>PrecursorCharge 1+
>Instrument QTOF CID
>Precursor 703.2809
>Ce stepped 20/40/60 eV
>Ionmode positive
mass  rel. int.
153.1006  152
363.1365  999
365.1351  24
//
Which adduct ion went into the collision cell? [2M+Na]+
Neutral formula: C16H24N2O4S
Can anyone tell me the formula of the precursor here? C32H48N4NaO8S2+
Structural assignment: CCN(CC(=O)N(C)C)C(=O)c1ccccc1S(=O)(=O)C(C)C
